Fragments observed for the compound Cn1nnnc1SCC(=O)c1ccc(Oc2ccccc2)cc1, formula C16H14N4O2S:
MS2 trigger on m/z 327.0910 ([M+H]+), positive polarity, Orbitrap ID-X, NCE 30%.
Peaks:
[56.0131,43]
[149.0056,20]
[157.0179,17]
[171.0805,17]
[181.0649,54]
[182.0728,44]
[183.0806,67]
[197.0599,43]
[201.0370,33]
[210.0916,17]
[215.0528,100]
[243.0477,18]
